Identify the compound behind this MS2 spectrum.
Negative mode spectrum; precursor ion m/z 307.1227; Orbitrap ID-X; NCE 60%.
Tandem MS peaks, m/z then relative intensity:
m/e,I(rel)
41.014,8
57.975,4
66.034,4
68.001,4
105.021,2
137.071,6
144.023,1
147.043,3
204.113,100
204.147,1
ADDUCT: [M-H]-
NEUTRAL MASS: 308.1307
PRECURSOR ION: C14H19N4O2S-
FRAGMENTS: 137.071 C7H9N2O-; 66.034 C4H4N-
FORMULA: C14H20N4O2S
RDBE: 7
GROUPS: amide; methoxy
NAME: N-[5-(methoxymethyl)-1,3,4-thiadiazol-2-yl]-4-methyl-2-(1H-pyrrol-1-yl)pentanamide
SMILES: COCc1nnc(NC(=O)C(CC(C)C)n2cccc2)s1
